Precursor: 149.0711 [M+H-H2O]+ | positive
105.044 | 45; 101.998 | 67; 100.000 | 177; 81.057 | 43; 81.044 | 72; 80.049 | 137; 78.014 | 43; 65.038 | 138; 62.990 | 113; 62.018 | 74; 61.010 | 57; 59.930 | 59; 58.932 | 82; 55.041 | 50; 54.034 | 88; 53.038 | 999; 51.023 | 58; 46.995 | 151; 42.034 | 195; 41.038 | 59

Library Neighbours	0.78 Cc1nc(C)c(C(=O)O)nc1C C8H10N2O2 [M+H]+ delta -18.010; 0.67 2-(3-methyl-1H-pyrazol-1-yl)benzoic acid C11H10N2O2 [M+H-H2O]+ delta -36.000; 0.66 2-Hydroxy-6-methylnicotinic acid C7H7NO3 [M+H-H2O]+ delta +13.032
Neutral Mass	166.0742
Formula	C8H10N2O2
Fragments	105.044 C6H5N2+, 81.044 C4H5N2+, 41.038 C3H5+
Smiles	Cn1nc(C(=O)O)cc1C1CC1
Name	5-cyclopropyl-1-methyl-1h-pyrazole-3-carboxylic acid
Instrument	Orbitrap ID-X
Collision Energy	60% (normalized)
